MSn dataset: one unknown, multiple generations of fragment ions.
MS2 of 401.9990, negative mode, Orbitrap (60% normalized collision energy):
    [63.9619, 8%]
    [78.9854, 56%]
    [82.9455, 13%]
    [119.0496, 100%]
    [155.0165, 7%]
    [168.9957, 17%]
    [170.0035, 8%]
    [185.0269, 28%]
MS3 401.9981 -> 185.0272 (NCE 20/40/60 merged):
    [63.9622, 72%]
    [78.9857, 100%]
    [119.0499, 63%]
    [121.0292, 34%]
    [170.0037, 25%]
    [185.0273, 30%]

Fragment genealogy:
C13H15Cl2FNO6S- -(C5H6Cl2FNO3)-> C8H9O3S-
Precursor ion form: [M+HCOO]-
Provide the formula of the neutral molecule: C12H14Cl2FNO4S
SMILES: CS(=O)(=O)c1ccc(C(O)C(CF)NC(=O)C(Cl)Cl)cc1
What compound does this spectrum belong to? Florfenicol
